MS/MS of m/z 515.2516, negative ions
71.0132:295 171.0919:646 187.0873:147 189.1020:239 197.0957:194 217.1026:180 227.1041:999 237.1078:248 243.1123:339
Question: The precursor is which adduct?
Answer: [M-H]-
Question: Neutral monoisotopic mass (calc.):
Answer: 516.2600
Question: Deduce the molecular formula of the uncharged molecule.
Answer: C29H35F3N2O3
Question: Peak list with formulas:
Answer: 227.1041 C13H14F3-, 189.1020 C11H13N2O-, 187.0873 C11H11N2O-, 171.0919 C11H11N2-, 71.0132 C3H3O2-
Question: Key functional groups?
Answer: carboxylic acid, tertiary amine, benzene ring, trifluoromethyl
Question: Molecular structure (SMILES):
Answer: CCc1cc(C(C)=NOCc2ccc(C3CCCCC3)c(C(F)(F)F)c2)ccc1CN1CC(C(=O)O)C1
Question: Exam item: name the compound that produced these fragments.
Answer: Siponimod
Question: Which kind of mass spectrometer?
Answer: Orbitrap ID-X
Question: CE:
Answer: NCE 60
